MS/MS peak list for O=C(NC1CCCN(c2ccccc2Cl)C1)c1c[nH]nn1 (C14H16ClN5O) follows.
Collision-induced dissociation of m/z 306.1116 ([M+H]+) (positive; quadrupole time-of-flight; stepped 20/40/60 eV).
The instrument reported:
#Mass,Rel. Int.,assignment
96.020,3,C3H2N3O+
111.000,9,C6H4Cl+
118.065,3,C8H8N+
130.066,5,C9H8N+
138.011,18,C7H5ClN+
140.026,9,C7H7ClN+
152.027,7,C8H7ClN+
158.097,3,C11H12N+
166.042,10,C9H9ClN+
179.093,6,C8H11N4O+
194.074,100,C11H13ClN+
306.112,30,C14H17ClN5O+
